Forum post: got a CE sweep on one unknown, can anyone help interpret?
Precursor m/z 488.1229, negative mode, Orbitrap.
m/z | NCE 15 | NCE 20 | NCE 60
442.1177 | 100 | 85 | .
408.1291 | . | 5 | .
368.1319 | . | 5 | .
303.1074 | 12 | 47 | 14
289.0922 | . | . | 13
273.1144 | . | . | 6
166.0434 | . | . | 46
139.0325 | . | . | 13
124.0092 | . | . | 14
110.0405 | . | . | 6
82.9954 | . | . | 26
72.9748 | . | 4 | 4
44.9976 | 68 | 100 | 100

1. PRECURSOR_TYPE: [M+HCOO]-
2. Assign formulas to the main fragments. 442.1177 C21H21FN5OS2-, 303.1074 C15H16FN4S-, 289.0922 C14H14FN4S-
3. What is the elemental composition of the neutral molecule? C21H22FN5OS2
4. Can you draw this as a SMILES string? n1cnc(N2CCN(c3ccccc3F)CC2)cc1SCC(=O)NCc1cccs1
